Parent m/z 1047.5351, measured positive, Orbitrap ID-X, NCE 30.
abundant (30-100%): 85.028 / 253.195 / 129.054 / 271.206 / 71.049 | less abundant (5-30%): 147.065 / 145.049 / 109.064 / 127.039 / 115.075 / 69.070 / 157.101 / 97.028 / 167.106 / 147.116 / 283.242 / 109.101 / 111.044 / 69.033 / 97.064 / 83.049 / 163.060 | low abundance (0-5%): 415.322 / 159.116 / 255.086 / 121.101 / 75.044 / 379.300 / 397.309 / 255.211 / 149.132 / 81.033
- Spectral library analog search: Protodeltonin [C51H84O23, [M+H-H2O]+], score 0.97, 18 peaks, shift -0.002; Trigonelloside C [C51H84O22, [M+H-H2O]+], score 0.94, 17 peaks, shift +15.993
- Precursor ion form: [M+H-H2O]+
- What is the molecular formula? C51H84O23
- Which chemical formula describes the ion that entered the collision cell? C51H83O22+
- Indicative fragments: 69.070 = prenyl cation
- What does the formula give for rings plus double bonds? 10
- Class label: Lipids and lipid-like molecules > Steroids and steroid derivatives
- What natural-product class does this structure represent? Terpenoids; Steroids; Furostane steroids
- Which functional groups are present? alcohol; glycoside; steroid-type tetracycle
- Best-matching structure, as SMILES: CC(CCC1(O)OC2CC3C4CC=C5CC(OC6OC(CO)C(O)C(OC7OC(CO)C(O)C(O)C7O)C6OC6OC(C)C(O)C(O)C6O)CCC5(C)C4CCC3(C)C2C1C)COC1OC(CO)C(O)C(O)C1O
- Compound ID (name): Protogracillin
- Natural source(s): Dioscorea spongiosa, Dioscorea zingiberensis, Dioscorea collettii, Paris polyphylla and 9 more
